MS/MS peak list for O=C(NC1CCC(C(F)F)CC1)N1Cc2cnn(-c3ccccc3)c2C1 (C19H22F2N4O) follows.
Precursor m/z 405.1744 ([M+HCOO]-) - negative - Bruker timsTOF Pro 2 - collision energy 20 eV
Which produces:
m/z	I(rel)	ion
157.077	6	C10H9N2-
339.163	45	C19H20FN4O-
359.168	100	C19H21F2N4O-
405.178	2
